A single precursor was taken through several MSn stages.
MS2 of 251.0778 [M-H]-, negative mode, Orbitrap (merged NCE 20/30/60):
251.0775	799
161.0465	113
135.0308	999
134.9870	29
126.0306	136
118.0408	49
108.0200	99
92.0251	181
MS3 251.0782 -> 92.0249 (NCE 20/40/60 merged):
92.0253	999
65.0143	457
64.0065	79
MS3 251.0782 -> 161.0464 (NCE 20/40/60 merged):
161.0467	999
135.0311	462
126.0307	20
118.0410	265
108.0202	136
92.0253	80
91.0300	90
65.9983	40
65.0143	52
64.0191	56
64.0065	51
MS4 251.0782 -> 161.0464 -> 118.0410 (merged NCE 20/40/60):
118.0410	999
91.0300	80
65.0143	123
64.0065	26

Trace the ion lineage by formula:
C10H11N4O4- -(C3H6O3)-> C7H5N4O- -(CHNO)-> C6H4N3-
- Formula: C10H12N4O4
- Which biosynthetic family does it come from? Carbohydrates / Nucleosides / Purine nucleos(t)ides
- Proposed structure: O=c1nc[nH]c2c1ncn2C1CC(O)C(CO)O1
- Identify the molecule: 2'-Deoxyinosine
